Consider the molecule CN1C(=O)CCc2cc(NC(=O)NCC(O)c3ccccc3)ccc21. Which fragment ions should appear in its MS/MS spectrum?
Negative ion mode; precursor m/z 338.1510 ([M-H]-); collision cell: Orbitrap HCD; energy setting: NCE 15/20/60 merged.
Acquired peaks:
m/z	Abund %	annotation
41.9981	21	CNO-
134.0608	4	C8H8NO-
160.0635	29	C9H8N2O-
162.0558	100	C9H8NO2-
175.0875	8	C10H11N2O-
338.1507	2	C19H20N3O3-
